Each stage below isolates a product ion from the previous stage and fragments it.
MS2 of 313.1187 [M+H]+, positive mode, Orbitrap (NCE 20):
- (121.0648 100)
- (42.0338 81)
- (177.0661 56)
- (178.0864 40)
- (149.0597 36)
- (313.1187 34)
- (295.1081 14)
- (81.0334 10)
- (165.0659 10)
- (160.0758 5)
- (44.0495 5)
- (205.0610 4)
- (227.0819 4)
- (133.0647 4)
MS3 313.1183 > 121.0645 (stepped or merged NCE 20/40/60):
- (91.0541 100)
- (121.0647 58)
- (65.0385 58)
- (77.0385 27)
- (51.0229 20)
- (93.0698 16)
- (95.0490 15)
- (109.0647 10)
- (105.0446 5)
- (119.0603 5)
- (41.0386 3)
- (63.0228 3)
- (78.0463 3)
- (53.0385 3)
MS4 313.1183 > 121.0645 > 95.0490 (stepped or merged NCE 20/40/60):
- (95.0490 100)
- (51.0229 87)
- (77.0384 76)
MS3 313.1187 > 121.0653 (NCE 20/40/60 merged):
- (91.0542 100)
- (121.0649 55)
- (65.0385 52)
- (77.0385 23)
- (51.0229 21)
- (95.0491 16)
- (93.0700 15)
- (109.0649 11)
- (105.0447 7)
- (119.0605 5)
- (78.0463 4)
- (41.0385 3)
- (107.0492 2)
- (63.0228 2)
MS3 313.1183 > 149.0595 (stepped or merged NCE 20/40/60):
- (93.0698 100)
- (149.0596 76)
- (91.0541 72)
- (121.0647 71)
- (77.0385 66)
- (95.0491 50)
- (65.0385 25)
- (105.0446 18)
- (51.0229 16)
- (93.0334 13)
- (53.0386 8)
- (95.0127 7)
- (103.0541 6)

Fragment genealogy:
C17H17N2O4+ -(C9H8N2O3)-> C8H9O+ -(C2H2)-> C6H7O+
C17H17N2O4+ -(C8H8N2O2)-> C9H9O2+
1. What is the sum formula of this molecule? C17H16N2O4
2. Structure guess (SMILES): Cc1ccccc1OCC(=O)NCc1cc(-c2ccco2)on1
